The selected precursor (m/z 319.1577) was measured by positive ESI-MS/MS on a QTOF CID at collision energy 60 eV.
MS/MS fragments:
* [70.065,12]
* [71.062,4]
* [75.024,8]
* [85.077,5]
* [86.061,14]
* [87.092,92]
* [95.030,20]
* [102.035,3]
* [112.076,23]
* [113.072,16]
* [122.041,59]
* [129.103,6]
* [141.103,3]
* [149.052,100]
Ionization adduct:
[M+H]+
Proposed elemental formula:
C16H19FN4O2
Enter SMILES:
CC(=O)N1CCN(C(=O)CCNc2ccc(F)cc2C#N)CC1
